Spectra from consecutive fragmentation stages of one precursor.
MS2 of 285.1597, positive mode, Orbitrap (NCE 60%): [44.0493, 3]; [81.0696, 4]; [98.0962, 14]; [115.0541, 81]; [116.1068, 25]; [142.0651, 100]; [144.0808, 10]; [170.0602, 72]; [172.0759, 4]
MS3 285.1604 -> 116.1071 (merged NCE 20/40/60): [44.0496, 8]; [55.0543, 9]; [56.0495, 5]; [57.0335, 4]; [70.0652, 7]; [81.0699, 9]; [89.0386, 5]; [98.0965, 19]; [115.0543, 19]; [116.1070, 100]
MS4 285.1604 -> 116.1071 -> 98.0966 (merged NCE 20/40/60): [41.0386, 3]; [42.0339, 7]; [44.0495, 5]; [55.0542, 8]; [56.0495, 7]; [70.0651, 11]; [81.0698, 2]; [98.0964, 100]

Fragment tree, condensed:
C17H21N2O2+ -(C11H7NO)-> C6H14NO+ -(H2O)-> C6H12N+
Name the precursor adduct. [M+H]+. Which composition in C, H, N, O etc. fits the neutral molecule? C17H20N2O2. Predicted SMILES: Cc1c(C(=O)N2CCCCC2CO)cnc2ccccc12.
